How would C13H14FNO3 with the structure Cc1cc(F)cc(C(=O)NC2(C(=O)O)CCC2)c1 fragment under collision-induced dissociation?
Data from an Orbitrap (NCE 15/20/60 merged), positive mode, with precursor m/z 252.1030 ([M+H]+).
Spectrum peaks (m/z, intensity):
42.0339:2 70.0649:23 83.0294:8 109.0451:69 127.0558:23 137.0397:100 206.0975:64 234.0925:9 252.1029:10
